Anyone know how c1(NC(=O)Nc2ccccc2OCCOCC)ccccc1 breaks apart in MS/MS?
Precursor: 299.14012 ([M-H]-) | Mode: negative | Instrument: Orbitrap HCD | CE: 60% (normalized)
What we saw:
strong (>30%): 92.04991 [C6H6N-]
medium (5-30%): 43.01840 [C2H3O-] 107.03698 [C6H5NO-] 108.04482 [C6H6NO-] 118.02916 [C7H4NO-] 134.06039 [C8H8NO-]
weak (<5%): 41.00276 [C2HO-] 93.03391 [C6H5O-] 132.04470 [C8H6NO-]
